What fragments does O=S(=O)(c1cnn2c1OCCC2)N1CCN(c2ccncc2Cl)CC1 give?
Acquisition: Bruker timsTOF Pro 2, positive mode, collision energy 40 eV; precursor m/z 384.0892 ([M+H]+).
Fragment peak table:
123.056 21 C6H7N2O+
141.022 34 C6H6ClN2+
142.030 36
155.037 39 C7H8ClN2+
162.103 39 C9H12N3+
187.018 73
196.064 39 C9H11ClN3+
197.072 24
198.069 27 C8H12N3OS+
250.075 50
308.092 31
356.058 41 C13H15ClN5O3S+
384.089 100 C15H19ClN5O3S+
CCS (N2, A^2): 186.3
